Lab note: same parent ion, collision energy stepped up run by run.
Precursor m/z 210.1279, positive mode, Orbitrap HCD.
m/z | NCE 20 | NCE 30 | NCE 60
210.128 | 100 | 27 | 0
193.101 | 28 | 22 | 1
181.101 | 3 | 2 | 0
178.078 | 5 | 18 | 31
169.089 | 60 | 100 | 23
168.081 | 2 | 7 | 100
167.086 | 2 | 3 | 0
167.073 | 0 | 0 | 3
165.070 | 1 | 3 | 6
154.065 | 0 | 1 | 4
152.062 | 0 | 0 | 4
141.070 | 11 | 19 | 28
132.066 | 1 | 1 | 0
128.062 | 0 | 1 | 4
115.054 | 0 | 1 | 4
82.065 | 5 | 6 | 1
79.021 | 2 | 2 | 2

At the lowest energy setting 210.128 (C15H16N+) is the base peak; at the highest, 168.081 (C12H10N+) is.
Precursor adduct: [M+H]+. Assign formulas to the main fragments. 193.101 C15H13+; 178.078 C14H10+; 169.089 C12H11N+; 168.081 C12H10N+; 141.070 C11H9+. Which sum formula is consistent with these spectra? C15H15N. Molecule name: Centanafadine. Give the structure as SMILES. c1ccc2cc(C34CNCC3C4)ccc2c1.
